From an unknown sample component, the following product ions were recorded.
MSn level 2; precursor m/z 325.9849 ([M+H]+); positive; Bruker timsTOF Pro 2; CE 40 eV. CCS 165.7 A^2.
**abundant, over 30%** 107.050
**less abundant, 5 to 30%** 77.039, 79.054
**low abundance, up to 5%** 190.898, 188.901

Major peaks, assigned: 107.050 C7H7O+, 79.054 C6H7+, 77.039 C6H5+. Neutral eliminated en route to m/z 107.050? C6H6BrNOS. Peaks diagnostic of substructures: 77.039 = phenyl. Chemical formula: C13H12BrNO2S. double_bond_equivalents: 8. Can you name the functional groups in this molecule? amide, phenol, benzene ring, thiophene, aryl bromide. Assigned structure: CN(Cc1cccc(O)c1)C(=O)c1csc(Br)c1.
